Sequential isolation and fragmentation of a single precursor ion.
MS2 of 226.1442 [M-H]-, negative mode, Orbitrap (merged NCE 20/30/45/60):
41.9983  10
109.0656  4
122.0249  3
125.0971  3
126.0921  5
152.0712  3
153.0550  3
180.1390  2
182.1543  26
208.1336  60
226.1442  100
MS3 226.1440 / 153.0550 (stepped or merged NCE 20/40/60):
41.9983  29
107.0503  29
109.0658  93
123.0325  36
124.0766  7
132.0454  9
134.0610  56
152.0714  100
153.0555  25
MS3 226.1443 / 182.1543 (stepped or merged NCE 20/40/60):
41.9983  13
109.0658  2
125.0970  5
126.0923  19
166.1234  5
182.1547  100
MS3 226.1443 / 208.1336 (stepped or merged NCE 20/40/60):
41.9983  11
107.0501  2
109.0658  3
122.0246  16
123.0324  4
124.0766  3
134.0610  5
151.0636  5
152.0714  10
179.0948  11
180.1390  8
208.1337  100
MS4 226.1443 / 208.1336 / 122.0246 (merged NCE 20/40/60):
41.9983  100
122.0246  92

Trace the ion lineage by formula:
C12H20NO3-, minus C4H11N gives C8H9O3-
C12H20NO3-, minus CO2 gives C11H20NO-
C12H20NO3-, minus H2O gives C12H18NO2-, minus C6H14 gives C6H4NO2-
- Which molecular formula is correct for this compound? C12H21NO3
- Structure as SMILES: CC(C)(C)NC(=O)CC1(C(=O)O)CCCC1
